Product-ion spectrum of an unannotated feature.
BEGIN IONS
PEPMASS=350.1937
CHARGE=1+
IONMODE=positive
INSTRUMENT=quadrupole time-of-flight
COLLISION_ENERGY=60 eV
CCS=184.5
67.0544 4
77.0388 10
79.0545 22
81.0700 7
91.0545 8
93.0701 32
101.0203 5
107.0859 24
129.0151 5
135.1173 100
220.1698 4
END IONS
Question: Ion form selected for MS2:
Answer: [M+H]+
Question: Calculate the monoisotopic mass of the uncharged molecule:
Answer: 349.1853
Question: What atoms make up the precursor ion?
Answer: C20H26F2NO2+
Question: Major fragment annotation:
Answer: 135.1173 C10H15+, 107.0859 C8H11+, 93.0701 C7H9+
Question: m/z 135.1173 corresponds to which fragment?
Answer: C10H15+
Question: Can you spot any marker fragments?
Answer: 77.0388 = phenyl
Question: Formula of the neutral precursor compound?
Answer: C20H25F2NO2
Question: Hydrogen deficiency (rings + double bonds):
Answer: 8
Question: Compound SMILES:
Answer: CC(COc1ccc(F)cc1F)NC(=O)C12CC3CC(CC(C3)C1)C2
